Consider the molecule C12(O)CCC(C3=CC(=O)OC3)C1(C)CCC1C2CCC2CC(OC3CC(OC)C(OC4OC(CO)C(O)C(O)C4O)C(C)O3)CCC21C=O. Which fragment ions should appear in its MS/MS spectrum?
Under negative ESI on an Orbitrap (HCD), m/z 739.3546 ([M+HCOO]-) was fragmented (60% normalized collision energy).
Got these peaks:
113.0243 28
101.0242 47
97.0291 17
95.0137 17
85.0292 72
83.0499 28
83.0136 20
73.0292 31
71.0135 100
59.0134 21
